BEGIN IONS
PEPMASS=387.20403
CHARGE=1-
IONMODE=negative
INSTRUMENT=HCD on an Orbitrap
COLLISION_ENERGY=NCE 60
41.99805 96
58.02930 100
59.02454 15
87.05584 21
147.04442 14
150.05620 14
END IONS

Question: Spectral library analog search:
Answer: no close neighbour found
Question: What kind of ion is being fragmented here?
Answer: [M-H]-
Question: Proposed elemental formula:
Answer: C20H28N4O4
Question: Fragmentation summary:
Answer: 87.05584 C3H7N2O-; 58.02930 C2H4NO-; 41.99805 CNO-
Question: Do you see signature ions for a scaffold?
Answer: 41.99805 = cyanate
Question: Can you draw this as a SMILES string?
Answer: O=C(N)NCCC(=O)NC12CCCC1N(C(=O)c1ccc(C)cc1OC)CC2
